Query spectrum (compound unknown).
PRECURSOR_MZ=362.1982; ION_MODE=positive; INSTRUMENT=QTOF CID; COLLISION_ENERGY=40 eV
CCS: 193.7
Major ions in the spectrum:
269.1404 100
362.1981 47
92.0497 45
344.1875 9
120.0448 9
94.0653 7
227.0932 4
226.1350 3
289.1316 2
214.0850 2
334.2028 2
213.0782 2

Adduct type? [M+H]+. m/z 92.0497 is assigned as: C6H6N+. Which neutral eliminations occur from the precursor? H2O (water) to 344.1875. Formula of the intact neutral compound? C21H23N5O. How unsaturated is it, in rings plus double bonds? 13. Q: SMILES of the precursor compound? Cc1cccc(C(=O)Nc2cc(-c3nnc4n3CCCCC4)ccc2C)n1. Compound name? 6-methyl-N-(2-methyl-5-{5H,6H,7H,8H,9H-[1,2,4]triazolo[4,3-a]azepin-3-yl}phenyl)pyridine-2-carboxamide.
